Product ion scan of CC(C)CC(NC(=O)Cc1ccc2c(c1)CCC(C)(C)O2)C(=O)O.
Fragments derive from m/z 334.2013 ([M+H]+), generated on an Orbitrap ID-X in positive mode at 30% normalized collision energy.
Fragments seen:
86.0961 56 C5H12N+
132.1018 43 C6H14NO2+
175.1119 100 C12H15O+
